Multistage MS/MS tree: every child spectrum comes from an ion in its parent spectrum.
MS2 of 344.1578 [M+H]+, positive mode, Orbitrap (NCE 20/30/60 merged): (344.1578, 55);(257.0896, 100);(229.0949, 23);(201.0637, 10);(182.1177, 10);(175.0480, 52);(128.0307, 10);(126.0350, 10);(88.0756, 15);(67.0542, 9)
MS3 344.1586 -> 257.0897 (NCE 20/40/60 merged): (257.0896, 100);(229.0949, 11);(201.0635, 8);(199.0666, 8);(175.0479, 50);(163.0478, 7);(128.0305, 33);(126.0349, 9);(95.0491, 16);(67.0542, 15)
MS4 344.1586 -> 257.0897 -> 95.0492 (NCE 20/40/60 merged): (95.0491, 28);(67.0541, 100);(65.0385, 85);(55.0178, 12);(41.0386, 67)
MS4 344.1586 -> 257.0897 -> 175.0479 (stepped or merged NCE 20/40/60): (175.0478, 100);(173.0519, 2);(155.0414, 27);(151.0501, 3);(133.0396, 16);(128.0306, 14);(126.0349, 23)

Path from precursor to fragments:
C16H21F3N3O2+ -(C4H9NO)-> C12H12F3N2O+ -(C6H5F3N2)-> C6H7O+
C16H21F3N3O2+ -(C4H9NO)-> C12H12F3N2O+ -(C5H6O)-> C7H6F3N2+
{"formula": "C16H20F3N3O2", "smiles": "O=C(C1CCN(c2ncccc2C(F)(F)F)CC1)N1CCOCC1"}
